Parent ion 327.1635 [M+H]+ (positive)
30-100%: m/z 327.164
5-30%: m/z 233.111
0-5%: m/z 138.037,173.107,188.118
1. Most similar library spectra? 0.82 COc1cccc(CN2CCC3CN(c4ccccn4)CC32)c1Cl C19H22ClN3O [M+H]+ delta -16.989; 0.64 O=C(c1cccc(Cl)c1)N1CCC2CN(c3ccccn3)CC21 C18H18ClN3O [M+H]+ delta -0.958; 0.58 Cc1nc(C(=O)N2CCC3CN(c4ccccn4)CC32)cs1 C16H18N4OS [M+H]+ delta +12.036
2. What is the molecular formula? C18H22N4S
3. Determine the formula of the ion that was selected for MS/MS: C18H23N4S+
4. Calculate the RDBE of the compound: 10
5. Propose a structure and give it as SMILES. c1ccc(N2CC3CCN(Cc4csc(C5CC5)n4)C3C2)nc1
6. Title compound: 2-{1-[(2-cyclopropyl-1,3-thiazol-4-yl)methyl]-octahydropyrrolo[2,3-c]pyrrol-5-yl}pyridine
7. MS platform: Orbitrap ID-X
8. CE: NCE 20
